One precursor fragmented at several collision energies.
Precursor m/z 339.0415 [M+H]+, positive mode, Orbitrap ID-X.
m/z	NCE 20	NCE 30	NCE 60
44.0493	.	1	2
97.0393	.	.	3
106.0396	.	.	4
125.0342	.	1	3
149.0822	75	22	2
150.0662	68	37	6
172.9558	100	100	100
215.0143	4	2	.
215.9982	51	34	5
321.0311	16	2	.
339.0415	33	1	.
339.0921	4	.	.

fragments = 321.0311 C14H11Cl2N4O+; 215.9982 C9H8Cl2NO+; 172.9558 C7H3Cl2O+; 150.0662 C7H8N3O+; 149.0822 C7H9N4+
formula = C14H12Cl2N4O2
smiles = c1nccnc1C(=O)NCCNC(=O)c1ccc(Cl)cc1Cl
